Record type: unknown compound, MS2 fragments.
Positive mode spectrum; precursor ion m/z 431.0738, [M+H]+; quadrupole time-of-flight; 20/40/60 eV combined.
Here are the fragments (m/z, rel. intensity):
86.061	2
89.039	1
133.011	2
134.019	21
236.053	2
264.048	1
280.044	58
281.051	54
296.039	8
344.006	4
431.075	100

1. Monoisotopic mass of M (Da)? 430.0657
2. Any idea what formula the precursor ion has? C20H19N2O5S2+
3. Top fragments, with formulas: 344.006 C16H10NO4S2+; 280.044 C16H10NO2S+
4. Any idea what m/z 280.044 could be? C16H10NO2S+
5. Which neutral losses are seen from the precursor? C4H9NO (morpholine) to 344.006
6. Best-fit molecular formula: C20H18N2O5S2
7. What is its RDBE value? 13
8. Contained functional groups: carboxylic acid, sulfonamide, benzene ring, morpholine, thiazole
9. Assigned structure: O=C(O)c1cccc(-c2nc(-c3ccc(S(=O)(=O)N4CCOCC4)cc3)cs2)c1
10. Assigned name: 3-{4-[4-(morpholine-4-sulfonyl)phenyl]-1,3-thiazol-2-yl}benzoic acid
